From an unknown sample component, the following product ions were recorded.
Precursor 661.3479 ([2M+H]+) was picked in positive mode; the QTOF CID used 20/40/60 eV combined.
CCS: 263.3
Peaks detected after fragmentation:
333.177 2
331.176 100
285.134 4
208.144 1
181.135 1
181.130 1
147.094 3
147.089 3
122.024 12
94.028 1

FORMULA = C17H22N4O3
SMILES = CCOCC1CN(C(=O)c2cncc(O)c2)CC1c1cnn(C)c1
NAME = 5-[(3S,4R)-3-(ethoxymethyl)-4-(1-methyl-1H-pyrazol-4-yl)pyrrolidine-1-carbonyl]pyridin-3-ol
